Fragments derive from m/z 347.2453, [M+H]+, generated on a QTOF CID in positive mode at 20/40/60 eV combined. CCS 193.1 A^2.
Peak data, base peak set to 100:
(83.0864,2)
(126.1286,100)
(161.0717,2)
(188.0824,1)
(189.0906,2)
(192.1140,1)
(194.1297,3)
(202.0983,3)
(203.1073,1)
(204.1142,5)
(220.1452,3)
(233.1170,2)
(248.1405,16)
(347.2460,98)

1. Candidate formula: C19H30N4O2
2. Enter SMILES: Cc1nc(N2CCOCC2)ccc1NC(=O)C(C)N1C(C)CCC1C
